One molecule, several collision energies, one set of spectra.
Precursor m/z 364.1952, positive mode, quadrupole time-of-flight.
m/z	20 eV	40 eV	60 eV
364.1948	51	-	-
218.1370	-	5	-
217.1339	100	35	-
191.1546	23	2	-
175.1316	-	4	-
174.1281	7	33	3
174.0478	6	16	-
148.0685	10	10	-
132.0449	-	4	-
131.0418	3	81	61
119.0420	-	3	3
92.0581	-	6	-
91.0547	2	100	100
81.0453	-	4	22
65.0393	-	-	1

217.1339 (C13H17N2O+) rules the low-energy spectrum, and 91.0547 (C7H7+) rules the high-energy one.
- Give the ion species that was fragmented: [M+H]+
- Formula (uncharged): C18H23F2N5O
- Compound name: 1-(1-benzylpiperidin-3-yl)-3-{[1-(difluoromethyl)-1H-imidazol-2-yl]methyl}urea
- Structure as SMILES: c1ccccc1CN1CCCC(NC(=O)NCc2nccn2C(F)F)C1
